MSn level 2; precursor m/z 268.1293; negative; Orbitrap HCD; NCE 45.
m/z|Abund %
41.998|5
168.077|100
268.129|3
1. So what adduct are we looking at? [M-H]-
2. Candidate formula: C12H19N3O4
3. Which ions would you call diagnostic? 41.998 = cyanate
4. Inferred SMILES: CC(C)(C)OC(=O)N1CCC2(CC1)NC(=O)NC2=O
